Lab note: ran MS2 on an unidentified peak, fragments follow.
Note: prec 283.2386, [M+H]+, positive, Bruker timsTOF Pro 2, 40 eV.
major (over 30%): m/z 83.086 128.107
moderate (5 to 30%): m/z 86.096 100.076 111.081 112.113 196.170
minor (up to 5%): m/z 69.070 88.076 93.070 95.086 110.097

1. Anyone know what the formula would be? C16H30N2O2
2. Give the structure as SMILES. C(=O)(NCC(C(C)C)N1CCOCC1)C1CCCCC1
